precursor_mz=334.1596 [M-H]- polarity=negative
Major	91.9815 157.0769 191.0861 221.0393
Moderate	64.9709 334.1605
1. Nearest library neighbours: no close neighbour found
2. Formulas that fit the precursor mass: C17H25N3O2S (+0.4 ppm), C15H30NO3PS (-4.5 ppm), C22H22FNO (-5.0 ppm), C10H25F3N5O2P (-8.7 ppm); 36 CHNOPSFCl formulas within 10 ppm
3. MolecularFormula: C17H25N3O2S
4. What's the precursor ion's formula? C17H24N3O2S-
5. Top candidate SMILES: CN(C1CCCCC1)S(=O)(=O)NCCc1c[nH]c2ccccc12
6. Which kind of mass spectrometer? Bruker timsTOF Pro 2
7. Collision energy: 20 eV
8. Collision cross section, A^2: 173.8
